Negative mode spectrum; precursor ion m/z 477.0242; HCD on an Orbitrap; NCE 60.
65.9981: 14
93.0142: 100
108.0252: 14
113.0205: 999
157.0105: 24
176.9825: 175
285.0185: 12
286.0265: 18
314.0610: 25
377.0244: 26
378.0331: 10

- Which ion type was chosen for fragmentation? [M-H]-
- Mass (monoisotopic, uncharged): 478.0314
- MolecularFormula: C20H13ClF2N4O4S
- Assign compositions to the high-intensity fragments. 176.9825 C6H3F2O2S-, 113.0205 C6H3F2-, 93.0142 C6H2F-
- Compute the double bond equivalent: 15
- Substructures: methoxy, sulfonamide, benzene ring, pyridine, pyrimidine, aryl fluoride, aryl chloride
- Proposed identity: PI3K/mTOR Inhibitor-2
- Enter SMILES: n1cc(-c2ccc3ncc(Cl)c(=O)n3c2)cc(NS(=O)(=O)c2ccc(F)cc2F)c1OC
